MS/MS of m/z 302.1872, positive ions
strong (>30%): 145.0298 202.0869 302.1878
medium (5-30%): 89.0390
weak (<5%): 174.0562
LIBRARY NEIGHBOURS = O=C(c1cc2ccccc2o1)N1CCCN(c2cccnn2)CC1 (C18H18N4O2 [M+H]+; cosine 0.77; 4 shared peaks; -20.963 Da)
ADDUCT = [M+H]+
NEUTRAL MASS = 301.1790
FORMULA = C17H23N3O2
FRAGMENTS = 202.0869 C12H12NO2+; 174.0562 C10H8NO2+; 145.0298 C9H5O2+; 89.0390 C7H5+
SMILES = CN1CCN(CCCNC(=O)c2cc3ccccc3o2)CC1
INSTRUMENT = Bruker timsTOF Pro 2
COLLISION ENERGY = 20/40/60 eV combined
